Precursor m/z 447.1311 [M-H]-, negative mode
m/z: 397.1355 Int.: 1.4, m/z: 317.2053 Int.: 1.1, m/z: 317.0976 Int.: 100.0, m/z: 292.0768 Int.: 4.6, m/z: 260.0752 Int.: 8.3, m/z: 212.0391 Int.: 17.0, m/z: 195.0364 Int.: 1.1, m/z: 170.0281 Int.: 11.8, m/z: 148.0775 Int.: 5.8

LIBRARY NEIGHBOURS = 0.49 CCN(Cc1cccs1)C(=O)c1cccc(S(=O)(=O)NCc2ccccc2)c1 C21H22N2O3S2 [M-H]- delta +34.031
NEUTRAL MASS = 448.1381
FORMULA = C21H22F2N4O3S
FRAGMENTS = 260.0752 C14H14NO2S-; 212.0391 C9H10NO3S-; 170.0281 C7H8NO2S-
SMILES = Cc1ccc(S(=O)(=O)NCc2ccccc2)cc1C(=O)N(C)Cc1nccn1C(F)F
INSTRUMENT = Bruker timsTOF Pro 2
COLLISION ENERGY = 40 eV
CCS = 197.5
